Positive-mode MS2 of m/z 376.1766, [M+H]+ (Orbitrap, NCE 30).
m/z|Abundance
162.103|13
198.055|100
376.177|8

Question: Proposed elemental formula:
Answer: C21H21N5O2
Question: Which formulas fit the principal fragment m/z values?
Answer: 198.055 C12H8NO2+, 162.103 C9H12N3+
Question: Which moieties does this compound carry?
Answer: amide, benzene ring, pyridine, piperidine, pyrimidine
Question: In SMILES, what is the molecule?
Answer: Nc1nccc(C2CCCN(C(=O)c3ccc(Oc4cccnc4)cc3)C2)n1
